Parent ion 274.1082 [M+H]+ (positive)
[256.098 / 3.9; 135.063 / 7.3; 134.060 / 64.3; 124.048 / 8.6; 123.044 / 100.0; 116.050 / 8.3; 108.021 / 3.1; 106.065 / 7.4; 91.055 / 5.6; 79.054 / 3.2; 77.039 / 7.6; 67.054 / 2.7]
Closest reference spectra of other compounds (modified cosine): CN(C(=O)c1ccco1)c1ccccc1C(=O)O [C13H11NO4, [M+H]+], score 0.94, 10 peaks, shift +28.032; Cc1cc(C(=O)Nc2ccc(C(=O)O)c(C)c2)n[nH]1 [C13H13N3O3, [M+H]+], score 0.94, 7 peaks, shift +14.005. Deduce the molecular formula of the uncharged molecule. C15H15NO4. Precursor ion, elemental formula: C15H16NO4+. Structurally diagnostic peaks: 77.039 = phenyl. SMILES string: c1(C(=O)N(C)c2ccccc2C(=O)O)ccc(CC)o1. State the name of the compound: 2-(N-methyl-5-ethylfuran-2-amido)benzoic acid. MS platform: Bruker timsTOF Pro 2. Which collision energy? stepped 20/40/60 eV. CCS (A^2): 157.6.
